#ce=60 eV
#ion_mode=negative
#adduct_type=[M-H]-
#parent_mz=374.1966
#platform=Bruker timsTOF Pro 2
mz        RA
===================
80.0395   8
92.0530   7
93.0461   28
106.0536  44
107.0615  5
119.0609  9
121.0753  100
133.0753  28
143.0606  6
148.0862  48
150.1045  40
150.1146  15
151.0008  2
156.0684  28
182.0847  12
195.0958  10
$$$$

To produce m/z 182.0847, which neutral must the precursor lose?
C10H14N3O
Assigned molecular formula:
C22H25N5O
Hydrogen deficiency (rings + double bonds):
13
Groups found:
amide, benzene ring, piperidine, imidazole, pyrazole
Resolved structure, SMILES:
O=C(C1CCn2c(cnc2-c2ccccc2)C1)N1CCC(c2ccn[nH]2)CC1
